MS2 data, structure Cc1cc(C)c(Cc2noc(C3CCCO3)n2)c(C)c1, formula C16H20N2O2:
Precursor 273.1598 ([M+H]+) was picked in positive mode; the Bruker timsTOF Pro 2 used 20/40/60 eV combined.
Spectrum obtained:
91.055  6 "C7H7+" / 105.071  9 "C8H9+" / 115.055  5 "C9H7+" / 117.071  5 "C9H9+" / 118.076  4 / 133.102  54 "C10H13+" / 145.077  18 / 159.093  21 "C10H11N2+" / 160.101  57 "C10H12N2+" / 175.124  100 "C11H15N2+" / 273.161  6 "C16H21N2O2+"
CCS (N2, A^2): 162.2
